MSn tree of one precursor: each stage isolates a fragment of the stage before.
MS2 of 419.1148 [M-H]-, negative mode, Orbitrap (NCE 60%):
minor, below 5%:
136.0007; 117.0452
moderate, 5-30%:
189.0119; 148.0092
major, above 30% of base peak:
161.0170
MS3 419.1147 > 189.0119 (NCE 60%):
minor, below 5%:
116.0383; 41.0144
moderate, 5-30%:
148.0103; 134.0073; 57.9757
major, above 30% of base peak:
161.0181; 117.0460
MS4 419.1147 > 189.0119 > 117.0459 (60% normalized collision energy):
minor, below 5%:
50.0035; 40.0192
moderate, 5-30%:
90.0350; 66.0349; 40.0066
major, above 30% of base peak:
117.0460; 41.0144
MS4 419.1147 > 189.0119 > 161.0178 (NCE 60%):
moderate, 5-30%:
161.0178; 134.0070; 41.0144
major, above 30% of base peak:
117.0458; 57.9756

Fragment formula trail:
C20H18F3N4OS- -(C11H13F3N2)-> C9H5N2OS- -(C2OS)-> C7H5N2-
C20H18F3N4OS- -(C11H13F3N2)-> C9H5N2OS- -(CO)-> C8H5N2S-
{"formula": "C20H19F3N4OS", "name": "2-[(2-oxo-2-{4-[3-(trifluoromethyl)phenyl]-1-piperazinyl}ethyl)sulfanyl]-1H-benzimidazole", "smiles": "C1CN(c2cccc(C(F)(F)F)c2)CCN1C(=O)CSc1nc2ccccc2[nH]1"}
